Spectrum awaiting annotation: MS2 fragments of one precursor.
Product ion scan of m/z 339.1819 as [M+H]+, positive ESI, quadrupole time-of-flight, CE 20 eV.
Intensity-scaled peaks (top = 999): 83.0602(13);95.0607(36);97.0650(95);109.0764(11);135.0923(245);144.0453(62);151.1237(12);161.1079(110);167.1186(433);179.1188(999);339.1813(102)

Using [M+H]+, the arithmetic 339.1819 - 1.0073 gives 338.1746 Da for M.
Against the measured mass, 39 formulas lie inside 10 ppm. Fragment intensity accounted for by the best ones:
C19H22N4O2 +1.0 ppm, 99%
C16H23FN4O3 -2.4 ppm, 99%
C17H27N2O3P -3.9 ppm, 99%
Coverage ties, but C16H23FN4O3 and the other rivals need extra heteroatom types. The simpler C19H22N4O2 is right (+1.0 ppm; RDBE 11).
Assigned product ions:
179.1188 C10H15N2O+, loss of C9H8N2O
167.1186 C9H15N2O+, loss of C10H8N2O
161.1079 C10H13N2+, loss of C9H10N2O2
144.0453 C9H6NO+, loss of C10H17N3O
135.0923 C8H11N2+, loss of C11H12N2O2
97.0650 C6H9O+, loss of C13H14N4O
95.0607 C5H7N2+, loss of C14H16N2O2
Cleavage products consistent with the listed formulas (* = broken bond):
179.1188 *CC1CCCOC1c1cnn(C)c1
167.1186 *C1CCCOC1c1cnn(C)c1
144.0453 *C(=O)c1ccc(C#N)cc1C
97.0650 *CC1CCCOC1*
Output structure Cc1cc(C#N)ccc1C(=O)NCC1CCCOC1c1cnn(C)c1, formula C19H22N4O2.
